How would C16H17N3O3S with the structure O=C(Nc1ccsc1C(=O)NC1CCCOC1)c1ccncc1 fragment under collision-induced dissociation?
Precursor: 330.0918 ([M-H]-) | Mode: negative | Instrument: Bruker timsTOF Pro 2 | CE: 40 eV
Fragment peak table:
TALL, > 30 % | 123.986 [C5H2NOS-]	175.033 [C9H7N2S-]	176.017 [C9H6NOS-]	201.013 [C10H5N2OS-]	203.028 [C10H7N2OS-]
MEDIUM, 5–30 % | 78.035 [C5H4N-]
SHORT, ≤ 5 % | 174.026 [C9H6N2S-]	185.019 [C10H5N2S-]
